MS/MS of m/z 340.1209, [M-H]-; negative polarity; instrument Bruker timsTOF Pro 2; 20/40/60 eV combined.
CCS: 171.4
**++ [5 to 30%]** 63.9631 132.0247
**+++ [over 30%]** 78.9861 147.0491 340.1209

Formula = C14H22F3NO3S
Smiles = O=C(CC1(CS(C)(=O)=O)CC1)NC1CCCCC1C(F)(F)F
